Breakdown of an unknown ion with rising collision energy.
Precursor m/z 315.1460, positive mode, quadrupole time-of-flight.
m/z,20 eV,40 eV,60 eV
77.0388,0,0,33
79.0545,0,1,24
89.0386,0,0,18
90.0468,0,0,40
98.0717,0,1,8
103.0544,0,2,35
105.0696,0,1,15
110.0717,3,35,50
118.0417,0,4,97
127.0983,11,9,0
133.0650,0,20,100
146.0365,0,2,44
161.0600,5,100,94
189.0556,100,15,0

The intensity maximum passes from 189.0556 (C11H9O3+) at low energy to 133.0650 (C9H9O+) at high energy.
Name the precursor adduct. [M+H]+
Main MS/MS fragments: 189.0556 C11H9O3+, 161.0600 C10H9O2+, 133.0650 C9H9O+, 127.0983 C5H11N4+, 110.0717 C5H8N3+, 105.0696 C8H9+, 103.0544 C8H7+, 90.0468 C7H6+
Top-ranked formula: C16H18N4O3
Translate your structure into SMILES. C(C)c1nc(CNC(=O)Cc2coc3cc(OC)ccc23)n[nH]1
